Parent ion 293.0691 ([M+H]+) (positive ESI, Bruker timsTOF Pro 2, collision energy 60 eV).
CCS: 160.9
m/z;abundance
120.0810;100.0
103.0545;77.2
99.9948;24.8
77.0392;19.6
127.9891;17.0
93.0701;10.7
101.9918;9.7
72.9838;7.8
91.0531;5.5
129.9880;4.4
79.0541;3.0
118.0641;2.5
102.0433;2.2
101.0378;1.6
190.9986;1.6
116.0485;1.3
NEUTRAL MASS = 292.0615
CANDIDATE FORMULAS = C14H13ClN2O3 (+1.2 ppm), C10H17ClF3O2P (+3.9 ppm), C15H16O2S2 (+9.1 ppm); 61 CHNOPSFCl formulas within 10 ppm
FORMULA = C14H13ClN2O3
FRAGMENTS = 127.9891 C5H3ClNO+, 120.0810 C8H10N+, 103.0545 C8H7+, 99.9948 C4H3ClN+, 93.0701 C7H9+, 91.0531 C7H7+, 77.0392 C6H5+
DIAGNOSTIC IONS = 120.0810 = phenylalanine immonium; 91.0531 = benzyl/tropylium; 77.0392 = phenyl
RDBE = 9
GROUPS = carboxylic acid; amide; benzene ring; aryl chloride
NAME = (2R)-2-[(4-chloro-1H-pyrrol-2-yl)formamido]-3-phenylpropanoic acid
SMILES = c1(CC(NC(=O)c2cc(Cl)c[nH]2)C(=O)O)ccccc1
